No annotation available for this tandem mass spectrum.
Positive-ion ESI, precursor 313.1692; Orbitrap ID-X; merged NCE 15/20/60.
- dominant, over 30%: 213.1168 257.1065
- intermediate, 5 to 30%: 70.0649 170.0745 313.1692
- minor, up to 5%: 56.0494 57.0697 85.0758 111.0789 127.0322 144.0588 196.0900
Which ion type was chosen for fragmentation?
[M+H]+
Give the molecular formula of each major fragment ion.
257.1065 C10H17N4O2S+; 213.1168 C9H17N4S+; 170.0745 C7H12N3S+; 70.0649 C4H8N+; 57.0697 C4H9+
Hallmark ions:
57.0697 = butyl cation
Give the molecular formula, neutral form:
C14H24N4O2S
In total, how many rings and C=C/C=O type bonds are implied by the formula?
5
Please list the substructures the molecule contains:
aniline nitrogen; carbamate; piperazine
Elucidated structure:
c1(N2CCN(C(=O)OC(C)(C)C)CC2)nnc(C(C)C)s1
